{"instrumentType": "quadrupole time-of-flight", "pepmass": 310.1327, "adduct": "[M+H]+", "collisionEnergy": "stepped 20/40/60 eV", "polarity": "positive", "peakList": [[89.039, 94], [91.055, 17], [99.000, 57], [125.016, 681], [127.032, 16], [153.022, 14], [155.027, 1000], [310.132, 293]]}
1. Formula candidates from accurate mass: C15H20ClN3O2 (+3.3 ppm), C13H24FNO2S2 (+7.0 ppm), C8H16F5N5O2 (+9.7 ppm); 35 CHNOPSFCl formulas within 10 ppm
2. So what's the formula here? C15H20ClN3O2
3. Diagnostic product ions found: 125.016 = chlorobenzyl
4. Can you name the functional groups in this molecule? methoxy, tertiary amine, urea, benzene ring, piperidine, aryl chloride
5. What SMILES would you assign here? COc1cc(Cl)ccc1CN1CCC2C(C1)NC(=O)N2C
